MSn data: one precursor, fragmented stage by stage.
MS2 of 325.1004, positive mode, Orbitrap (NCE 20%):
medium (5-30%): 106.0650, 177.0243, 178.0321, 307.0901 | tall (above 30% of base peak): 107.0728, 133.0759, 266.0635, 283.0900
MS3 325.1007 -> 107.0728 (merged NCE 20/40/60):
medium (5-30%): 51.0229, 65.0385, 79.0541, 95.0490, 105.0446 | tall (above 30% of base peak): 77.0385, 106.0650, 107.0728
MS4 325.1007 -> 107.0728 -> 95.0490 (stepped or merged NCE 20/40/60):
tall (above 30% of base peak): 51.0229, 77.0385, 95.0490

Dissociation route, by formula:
C18H17N2O2S+ -(C11H8NO2S)-> C7H9N+
Question: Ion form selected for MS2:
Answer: [M+H]+
Question: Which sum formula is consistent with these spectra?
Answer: C18H16N2O2S
Question: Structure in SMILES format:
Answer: CC(=O)Oc1c(C=NN(C)c2ccccc2)sc2ccccc12
